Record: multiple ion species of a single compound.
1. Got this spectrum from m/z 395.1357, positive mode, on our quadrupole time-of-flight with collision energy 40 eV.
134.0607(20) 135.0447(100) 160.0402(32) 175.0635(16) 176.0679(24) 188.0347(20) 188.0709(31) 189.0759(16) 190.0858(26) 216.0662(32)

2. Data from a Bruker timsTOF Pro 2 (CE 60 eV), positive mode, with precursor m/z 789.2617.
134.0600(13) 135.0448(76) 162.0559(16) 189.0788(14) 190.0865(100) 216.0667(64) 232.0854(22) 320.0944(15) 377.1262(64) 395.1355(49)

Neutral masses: 394.1284 from 395.1357 as [M+H]+; 394.1272 from 789.2617 as [2M+H]+.
formula	C20H18N4O5
fragments	from the [2M+H]+ precursor, 395.1355 C20H19N4O5+; 189.0788 C9H9N4O+; 162.0559 C9H8NO2+; 135.0448 C8H7O2+; 134.0600 C8H8NO+
smiles	c1cc(CNC(=O)c2nnn(-c3ccc4c(c3)OCCO4)c2C)cc(C(=O)O)c1
